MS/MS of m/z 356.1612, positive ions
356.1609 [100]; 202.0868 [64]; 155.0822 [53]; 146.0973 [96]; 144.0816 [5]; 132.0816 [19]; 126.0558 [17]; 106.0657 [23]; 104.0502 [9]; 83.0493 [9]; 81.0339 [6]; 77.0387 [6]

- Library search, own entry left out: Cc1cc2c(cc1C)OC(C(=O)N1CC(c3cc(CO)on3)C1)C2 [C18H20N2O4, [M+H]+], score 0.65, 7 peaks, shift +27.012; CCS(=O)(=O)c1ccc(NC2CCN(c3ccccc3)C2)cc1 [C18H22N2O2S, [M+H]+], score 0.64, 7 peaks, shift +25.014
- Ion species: [M+H]+
- Uncharged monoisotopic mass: 355.1532
- Neutral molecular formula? C19H21N3O4
- What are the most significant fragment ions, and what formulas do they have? 202.0868 C12H12NO2+, 155.0822 C7H11N2O2+, 146.0973 C10H12N+, 132.0816 C9H10N+, 106.0657 C7H8N+
- Degree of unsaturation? 11
- Structure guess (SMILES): c1c(C2CN(C(=O)C3CCCN(c4ccccc4)C3=O)C2)noc1CO
- Which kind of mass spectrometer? Bruker timsTOF Pro 2
- Collision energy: stepped 20/40/60 eV
- CCS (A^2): 187.9
